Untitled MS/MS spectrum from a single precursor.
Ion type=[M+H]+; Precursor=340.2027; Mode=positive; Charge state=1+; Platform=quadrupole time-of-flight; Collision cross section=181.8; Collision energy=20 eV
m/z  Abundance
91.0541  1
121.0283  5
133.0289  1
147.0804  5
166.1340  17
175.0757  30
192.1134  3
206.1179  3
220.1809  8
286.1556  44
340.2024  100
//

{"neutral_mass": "339.1947", "precursor_ion": "C20H26N3O2+", "fragments": "286.1556 C16H20N3O2+; 175.0757 C11H11O2+; 166.1340 C9H16N3+; 147.0804 C10H11O+; 121.0283 C7H5O2+", "formula": "C20H25N3O2", "rdbe": "10", "groups": "amide; benzene ring; piperidine; pyrazole", "smiles": "C1CCN(C(=O)c2ccccc2OC2CCC2)CC1c1cc(C)[nH]n1"}
